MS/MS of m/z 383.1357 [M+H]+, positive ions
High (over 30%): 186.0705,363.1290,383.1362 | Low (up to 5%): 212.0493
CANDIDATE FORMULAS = C10H20F2N10S2 (+0.6 ppm), C17H20F2N4O2S (+2.4 ppm), C24H21ClF2 (-4.1 ppm), C16H28ClO6P (-7.3 ppm); 136 CHNOPSFCl formulas within 10 ppm
FORMULA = C17H20F2N4O2S
PRECURSOR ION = C17H21F2N4O2S+
FRAGMENTS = 363.1290 C17H20FN4O2S+
SMILES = CC(F)(F)c1cccc(CNC(=O)Nc2nnc(C3CCOCC3)s2)c1
INSTRUMENT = Bruker timsTOF Pro 2
COLLISION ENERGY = 20 eV
CCS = 190.5
